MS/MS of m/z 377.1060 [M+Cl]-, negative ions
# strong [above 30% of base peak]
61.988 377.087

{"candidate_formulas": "C14H19F5N2O2 (-0.2 ppm), C14H22N4O4S (+1.2 ppm), C11H23FN4O5S (-2.1 ppm), C15H18N8S (-2.7 ppm), C17H18F4N2O (+3.1 ppm); 34 CHNOPSFCl formulas within 5 ppm", "formula": "C14H22N4O4S", "smiles": "Cn1cc(N2CCC(NS(=O)(=O)C3CC3)CC2)c(=O)n(C)c1=O", "name": "N-[1-(1,3-dimethyl-2,4-dioxo-1,2,3,4-tetrahydropyrimidin-5-yl)piperidin-4-yl]cyclopropanesulfonamide", "instrument": "Orbitrap ID-X", "collision_energy": "NCE 20%"}
